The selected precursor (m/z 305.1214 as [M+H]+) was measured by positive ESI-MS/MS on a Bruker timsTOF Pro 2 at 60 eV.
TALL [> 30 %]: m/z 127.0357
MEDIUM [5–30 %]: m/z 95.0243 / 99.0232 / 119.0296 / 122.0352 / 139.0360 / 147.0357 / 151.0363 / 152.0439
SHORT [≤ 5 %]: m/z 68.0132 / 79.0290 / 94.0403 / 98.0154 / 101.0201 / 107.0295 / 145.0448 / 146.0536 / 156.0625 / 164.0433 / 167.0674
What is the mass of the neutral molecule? 304.1136. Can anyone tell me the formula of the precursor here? C15H15F2N4O+. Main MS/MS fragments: 139.0360 C8H5F2+; 127.0357 C7H5F2+; 119.0296 C8H4F+. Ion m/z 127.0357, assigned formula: C7H5F2+. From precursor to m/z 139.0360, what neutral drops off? C7H10N4O. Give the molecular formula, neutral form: C15H14F2N4O. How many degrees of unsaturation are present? 10. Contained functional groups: amide, aniline nitrogen, benzene ring, pyrimidine, aryl fluoride. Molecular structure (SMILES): n1cnc(N)c(C(=O)NC2(c3ccc(F)cc3F)CCC2)c1. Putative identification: 4-amino-N-[1-(2,4-difluorophenyl)cyclobutyl]pyrimidine-5-carboxamide.
